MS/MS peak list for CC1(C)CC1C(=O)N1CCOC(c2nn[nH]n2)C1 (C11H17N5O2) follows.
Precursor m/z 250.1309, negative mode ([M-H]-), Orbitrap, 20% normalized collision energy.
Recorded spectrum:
250.1303 / 999 "C11H16N5O2-"
164.1072 / 36
113.0601 / 151 "C6H9O2-"
42.0092 / 44
